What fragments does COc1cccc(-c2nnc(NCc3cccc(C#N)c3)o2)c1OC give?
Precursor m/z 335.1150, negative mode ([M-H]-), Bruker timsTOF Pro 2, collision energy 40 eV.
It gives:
188.0481 : 5 = C9H6N3O2-
156.0569 : 100 = C9H6N3-
134.0362 : 13
127.0298 : 5 = C8H3N2-
119.0136 : 17 = C7H3O2-
102.0347 : 40 = C7H4N-
91.0191 : 19 = C6H3O-
Ion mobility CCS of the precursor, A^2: 188.4
